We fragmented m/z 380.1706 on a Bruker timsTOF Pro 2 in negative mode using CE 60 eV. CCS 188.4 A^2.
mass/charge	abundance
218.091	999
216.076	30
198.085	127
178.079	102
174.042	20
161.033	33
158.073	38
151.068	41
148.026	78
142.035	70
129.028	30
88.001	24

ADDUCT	[M-H]-
FORMULA	C18H22F3N5O
PRECURSOR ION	C18H21F3N5O-
SMILES	Cc1cc(CNC(=O)N2CCCC(c3ncc(C(F)(F)F)[nH]3)C2)cc(C)n1
